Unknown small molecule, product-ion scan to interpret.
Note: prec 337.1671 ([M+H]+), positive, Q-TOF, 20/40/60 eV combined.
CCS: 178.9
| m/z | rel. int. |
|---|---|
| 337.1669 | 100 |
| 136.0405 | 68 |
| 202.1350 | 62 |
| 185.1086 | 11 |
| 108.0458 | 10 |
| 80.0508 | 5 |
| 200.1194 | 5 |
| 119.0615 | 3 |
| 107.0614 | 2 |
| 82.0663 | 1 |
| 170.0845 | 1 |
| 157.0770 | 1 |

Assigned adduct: [M+H]+. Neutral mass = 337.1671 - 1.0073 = 336.1598 Da.
Mass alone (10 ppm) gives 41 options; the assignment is C19H20N4O2, error +3.6 ppm, RDBE 12.
Taking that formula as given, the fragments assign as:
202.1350 C12H16N3+, loss of C7H5NO2
200.1194 C12H14N3+, loss of C7H7NO2
185.1086 C12H13N2+, loss of C7H8N2O2
136.0405 C7H6NO2+, loss of C12H15N3
119.0615 C7H7N2+, loss of C12H14N2O2
108.0458 C6H6NO+, loss of C13H15N3O
80.0508 C5H6N+, loss of C14H15N3O2
Candidate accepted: Cc1ccc(C(=O)N2CCC(c3nc4ccccc4[nH]3)CC2)c(=O)[nH]1, C19H20N4O2.
